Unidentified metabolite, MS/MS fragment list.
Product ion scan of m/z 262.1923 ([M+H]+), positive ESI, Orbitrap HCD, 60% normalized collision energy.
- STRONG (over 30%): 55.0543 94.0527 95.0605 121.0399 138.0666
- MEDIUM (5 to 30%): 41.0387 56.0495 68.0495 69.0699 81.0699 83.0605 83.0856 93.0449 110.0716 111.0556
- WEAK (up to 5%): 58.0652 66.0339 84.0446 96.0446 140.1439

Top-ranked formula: C15H23N3O
Structural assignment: C(=O)(Cc1cncnc1)NC(CC)C1CCCCC1
